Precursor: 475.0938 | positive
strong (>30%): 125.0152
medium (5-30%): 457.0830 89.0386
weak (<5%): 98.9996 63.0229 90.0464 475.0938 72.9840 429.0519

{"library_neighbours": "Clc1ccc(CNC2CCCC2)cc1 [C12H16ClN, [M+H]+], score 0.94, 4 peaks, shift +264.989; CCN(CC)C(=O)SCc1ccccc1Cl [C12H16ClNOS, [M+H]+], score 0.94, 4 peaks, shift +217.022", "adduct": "[M+H]+", "candidate_formulas": "C22H20Cl2N4O4 (+0.8 ppm), C27H19ClO6 (-1.0 ppm), C13H24F2O14S (+2.2 ppm); 239 CHNOPSFCl formulas within 5 ppm", "formula": "C22H20Cl2N4O4", "neutral_losses": "H2O (water) to 457.0830", "groups": "alcohol, benzene ring, imidazole, pyrimidine, aryl chloride", "smiles": "C(CCO)n1c(=O)c2c(nc(Oc3cccc(Cl)c3)n2Cc2ccc(Cl)cc2)n(C)c1=O", "instrument": "Orbitrap ID-X, MSn scans merged into one pseudo-MS2", "collision_energy": "stepped or merged NCE 20/30/40/60"}
